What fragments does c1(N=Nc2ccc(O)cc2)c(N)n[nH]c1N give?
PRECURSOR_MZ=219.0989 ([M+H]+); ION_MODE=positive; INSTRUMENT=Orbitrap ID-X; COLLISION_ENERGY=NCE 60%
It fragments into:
43.0289 (15), 65.0383 (100, C5H5+), 70.0396 (9), 77.0383 (7, C6H5+), 80.0491 (12), 81.0331 (20), 93.0332 (7, C6H5O+), 95.0488 (20, C6H7O+), 99.0662 (29, C3H7N4+), 104.0491 (10), 105.0332 (29), 105.0445 (6, C6H5N2+), 108.0441 (39), 109.0519 (71), 111.0438 (52), 121.0394 (42, C6H5N2O+), 122.0598 (8), 133.0394 (9), 160.0503 (7)
